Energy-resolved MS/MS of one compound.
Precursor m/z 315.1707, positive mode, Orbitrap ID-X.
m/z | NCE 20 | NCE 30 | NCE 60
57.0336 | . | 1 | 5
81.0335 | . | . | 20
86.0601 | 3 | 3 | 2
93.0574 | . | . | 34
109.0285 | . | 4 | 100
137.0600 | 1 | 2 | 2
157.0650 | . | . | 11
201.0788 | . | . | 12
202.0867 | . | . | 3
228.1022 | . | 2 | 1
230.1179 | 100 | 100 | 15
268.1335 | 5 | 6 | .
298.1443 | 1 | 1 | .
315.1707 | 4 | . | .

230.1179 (C14H16NO2+) rules the low-energy spectrum, and 109.0285 (C6H5O2+) rules the high-energy one.
1. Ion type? [M+H]+
2. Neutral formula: C18H22N2O3
3. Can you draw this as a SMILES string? CCOc1ccc(Oc2ccc(NC(=O)C(C)CN)cc2)cc1
